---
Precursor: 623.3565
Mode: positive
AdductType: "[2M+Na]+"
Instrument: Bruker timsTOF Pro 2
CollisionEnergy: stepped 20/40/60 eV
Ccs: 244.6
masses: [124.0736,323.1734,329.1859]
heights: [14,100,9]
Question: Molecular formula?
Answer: C18H24N2O2
Question: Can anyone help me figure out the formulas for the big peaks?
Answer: 323.1734 C18H24N2NaO2+, 124.0736 C5H11NNaO+
Question: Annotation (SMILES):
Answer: O=C(NCC1CC12CCc1ccccc12)N1CCCC1CO
Question: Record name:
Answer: (2R)-N-({2',3'-dihydrospiro[cyclopropane-1,1'-inden]-3-yl}methyl)-2-(hydroxymethyl)pyrrolidine-1-carboxamide
